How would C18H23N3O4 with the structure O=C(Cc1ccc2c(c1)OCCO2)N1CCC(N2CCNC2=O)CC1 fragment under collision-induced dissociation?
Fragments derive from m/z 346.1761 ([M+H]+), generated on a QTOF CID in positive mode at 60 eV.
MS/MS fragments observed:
77.0391 10
84.0813 14
87.0553 3
91.0548 6
93.0700 5
103.0552 5
105.0342 9
121.0654 12
123.0444 31
125.0713 7
131.0500 5
149.0601 100
Ion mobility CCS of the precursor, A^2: 181.4
